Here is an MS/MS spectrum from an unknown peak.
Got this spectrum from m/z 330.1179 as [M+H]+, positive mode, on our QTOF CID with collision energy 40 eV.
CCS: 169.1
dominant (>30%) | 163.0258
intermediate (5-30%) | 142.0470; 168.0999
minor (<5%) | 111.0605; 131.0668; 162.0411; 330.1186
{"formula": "C13H14F3N5O2", "smiles": "CC1CCC(C(F)(F)F)CN1C(=O)c1n[nH]c2c(=O)[nH]cnc12"}
